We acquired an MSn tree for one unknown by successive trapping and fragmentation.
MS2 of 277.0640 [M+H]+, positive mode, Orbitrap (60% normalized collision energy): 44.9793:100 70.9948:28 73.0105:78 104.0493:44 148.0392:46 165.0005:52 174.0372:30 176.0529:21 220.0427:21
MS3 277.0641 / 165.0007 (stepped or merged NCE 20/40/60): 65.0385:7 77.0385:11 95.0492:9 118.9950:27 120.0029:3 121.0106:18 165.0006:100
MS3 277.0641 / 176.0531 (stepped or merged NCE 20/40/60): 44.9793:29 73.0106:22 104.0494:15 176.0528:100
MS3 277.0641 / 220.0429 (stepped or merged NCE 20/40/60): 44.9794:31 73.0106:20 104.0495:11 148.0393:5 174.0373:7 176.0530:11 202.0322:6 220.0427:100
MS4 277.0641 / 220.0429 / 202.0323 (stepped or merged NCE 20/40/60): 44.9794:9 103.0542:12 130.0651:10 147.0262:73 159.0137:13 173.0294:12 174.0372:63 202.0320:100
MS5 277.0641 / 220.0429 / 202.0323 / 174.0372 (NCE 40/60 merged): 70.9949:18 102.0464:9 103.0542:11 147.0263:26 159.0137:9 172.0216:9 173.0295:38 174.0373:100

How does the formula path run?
C13H13N2O3S+, minus C3H3NO3 gives C10H10NS+
C13H13N2O3S+, minus C2H3NO gives C11H10NO2S+, minus H2O gives C11H8NOS+, minus CO gives C10H8NS+
Question: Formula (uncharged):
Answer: C13H12N2O3S
Question: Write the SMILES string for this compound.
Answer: CNC(=O)c1sc(-c2cccc(C(=O)O)c2)nc1C
